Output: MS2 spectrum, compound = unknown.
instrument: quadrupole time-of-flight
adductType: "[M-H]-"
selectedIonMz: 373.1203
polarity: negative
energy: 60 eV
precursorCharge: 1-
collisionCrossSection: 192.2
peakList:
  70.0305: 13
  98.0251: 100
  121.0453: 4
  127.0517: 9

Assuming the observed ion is [M-H]-, M is 373.1203 + 1.0073 = 374.1276 Da.
Formula: C19H19FN2O5, -0.6 ppm, RDBE 11 (one of 116 candidates at 10 ppm).
Fragments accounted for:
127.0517 C5H7N2O2-, loss of C14H11FO3
121.0453 C8H6F-, loss of C11H12N2O5
98.0251 C4H4NO2-, loss of C15H14FNO3
70.0305 C3H4NO-, loss of C16H14FNO4
Product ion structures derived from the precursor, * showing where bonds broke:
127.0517 *NC(=O)C1CC(=O)N(*)C1
121.0453 *CC(*)c1ccc(F)cc1
Solution: 3-(4-fluorophenyl)-3-({1-[(furan-2-yl)methyl]-5-oxopyrrolidin-3-yl}formamido)propanoic acid (C19H19FN2O5), SMILES O=C(O)CC(NC(=O)C1CC(=O)N(Cc2ccco2)C1)c1ccc(F)cc1.
